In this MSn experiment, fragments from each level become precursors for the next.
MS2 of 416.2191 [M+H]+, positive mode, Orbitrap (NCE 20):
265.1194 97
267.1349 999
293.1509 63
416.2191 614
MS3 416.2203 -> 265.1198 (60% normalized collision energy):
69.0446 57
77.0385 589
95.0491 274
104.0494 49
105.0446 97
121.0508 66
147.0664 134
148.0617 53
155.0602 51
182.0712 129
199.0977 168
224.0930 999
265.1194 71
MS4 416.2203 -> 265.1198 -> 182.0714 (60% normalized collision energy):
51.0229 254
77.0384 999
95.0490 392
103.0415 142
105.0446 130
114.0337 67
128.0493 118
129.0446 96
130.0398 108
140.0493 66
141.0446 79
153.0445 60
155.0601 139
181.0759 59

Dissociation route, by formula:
C23H26N7O+ -(C9H13NO)-> C14H13N6+
formula: C23H25N7O
smiles: COc1ccccc1N1CCN(c2nc(Nc3ccccc3)c3cnn(C)c3n2)CC1
